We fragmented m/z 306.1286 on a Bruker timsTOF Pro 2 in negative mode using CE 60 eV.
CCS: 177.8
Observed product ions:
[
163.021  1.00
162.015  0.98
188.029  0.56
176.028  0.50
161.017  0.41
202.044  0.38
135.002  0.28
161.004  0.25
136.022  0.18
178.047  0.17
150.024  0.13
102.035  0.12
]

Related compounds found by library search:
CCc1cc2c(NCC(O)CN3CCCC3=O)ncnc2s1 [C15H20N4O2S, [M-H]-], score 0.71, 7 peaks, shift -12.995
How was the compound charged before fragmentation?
[M-H]-
Calc. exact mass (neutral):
307.1354
Candidate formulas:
C15H21N3O2S (+1.4 ppm), C20H18FNO (-4.4 ppm), C15H18FN3O3 (+8.7 ppm); 31 CHNOPSFCl formulas within 10 ppm
Empirical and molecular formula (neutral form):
C15H21N3O2S
From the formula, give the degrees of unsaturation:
7
Substructure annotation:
thiophene; pyrimidine
Any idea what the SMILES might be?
CCc1cc2c(NC(C)COC3CCOC3)ncnc2s1
